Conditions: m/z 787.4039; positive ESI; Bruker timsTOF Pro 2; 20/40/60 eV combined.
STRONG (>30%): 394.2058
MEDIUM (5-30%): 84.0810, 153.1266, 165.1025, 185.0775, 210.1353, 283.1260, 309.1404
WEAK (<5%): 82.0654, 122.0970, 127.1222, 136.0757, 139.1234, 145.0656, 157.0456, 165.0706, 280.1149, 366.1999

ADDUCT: [2M+H]+
FORMULA: C19H25F2N5O2
DIAGNOSTIC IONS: 84.0810 = tetrahydropyridinium (piperidine type)
SMILES: CCC(NC(=O)c1nnn(C2CCNCC2)c1C)c1ccccc1OC(F)F
